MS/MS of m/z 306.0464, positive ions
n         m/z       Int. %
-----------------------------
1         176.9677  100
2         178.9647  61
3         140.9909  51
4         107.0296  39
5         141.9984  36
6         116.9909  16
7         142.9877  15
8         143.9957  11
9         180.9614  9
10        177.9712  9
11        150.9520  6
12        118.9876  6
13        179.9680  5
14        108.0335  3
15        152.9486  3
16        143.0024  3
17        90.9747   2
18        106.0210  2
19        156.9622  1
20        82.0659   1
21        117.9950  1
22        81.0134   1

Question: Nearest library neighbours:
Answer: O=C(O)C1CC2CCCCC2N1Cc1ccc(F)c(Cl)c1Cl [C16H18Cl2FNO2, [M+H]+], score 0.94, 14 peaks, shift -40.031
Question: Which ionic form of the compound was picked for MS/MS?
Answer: [M+H]+
Question: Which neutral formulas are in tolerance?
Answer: C13H14Cl2FNO2 (+1.8 ppm), C11H13ClFN3O2S (-3.2 ppm), C10H12ClN3O6 (-7.7 ppm), C9H12FN5O2S2 (-8.3 ppm); 60 CHNOPSFCl formulas within 10 ppm
Question: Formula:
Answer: C13H14Cl2FNO2
Question: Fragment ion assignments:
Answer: 176.9677 C7H4Cl2F+; 141.9984 C7H4ClF+; 140.9909 C7H3ClF+; 107.0296 C7H4F+
Question: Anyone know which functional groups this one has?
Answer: carboxylic acid; tertiary amine; benzene ring; piperidine; aryl fluoride; aryl chloride
Question: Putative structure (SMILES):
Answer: N1(Cc2ccc(F)c(Cl)c2Cl)CCCCC1C(=O)O
Question: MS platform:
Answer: Bruker timsTOF Pro 2
Question: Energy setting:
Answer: 60 eV
Question: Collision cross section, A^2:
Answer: 160.5
